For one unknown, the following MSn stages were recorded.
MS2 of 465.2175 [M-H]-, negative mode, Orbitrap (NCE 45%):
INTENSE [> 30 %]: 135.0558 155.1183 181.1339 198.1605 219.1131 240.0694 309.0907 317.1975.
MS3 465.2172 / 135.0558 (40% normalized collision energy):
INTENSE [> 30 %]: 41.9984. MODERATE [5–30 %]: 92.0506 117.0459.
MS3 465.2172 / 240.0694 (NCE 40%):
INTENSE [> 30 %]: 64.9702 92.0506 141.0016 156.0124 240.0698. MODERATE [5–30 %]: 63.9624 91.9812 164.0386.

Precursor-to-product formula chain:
C22H33N4O5S-, minus C15H26N2O4S gives C7H7N2O-
C22H33N4O5S-, minus C11H19N3O2 gives C11H14NO3S-
{"formula": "C22H34N4O5S", "smiles": "CCC(C)NC(=O)CN1CCN(C(=O)c2ccc(S(=O)(=O)NCC3CCCO3)cc2)CC1"}
